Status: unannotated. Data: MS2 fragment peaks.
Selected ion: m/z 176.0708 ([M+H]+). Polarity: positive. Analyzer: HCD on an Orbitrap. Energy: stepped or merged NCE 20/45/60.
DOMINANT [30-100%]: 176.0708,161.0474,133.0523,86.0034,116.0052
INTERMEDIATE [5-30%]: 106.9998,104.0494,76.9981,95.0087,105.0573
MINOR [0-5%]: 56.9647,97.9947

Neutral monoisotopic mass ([M+H]+): 176.0708 - 1.0073 = 175.0635 Da
Got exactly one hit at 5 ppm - C10H9NO2, +1.1 ppm error, RDBE 7.
Main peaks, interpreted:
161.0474 C9H7NO2+, loss of a methyl radical (CH3)
133.0523 C8H7NO+, loss of C2H3O
Q: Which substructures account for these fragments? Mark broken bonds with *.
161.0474 *Oc1c[nH]c(=O)c2ccccc12
What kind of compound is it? Isoquinolones and derivatives
What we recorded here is 4-methoxy-2h-isoquinolin-1-one, with formula C10H9NO2 and SMILES COc1c[nH]c(=O)c2ccccc12.
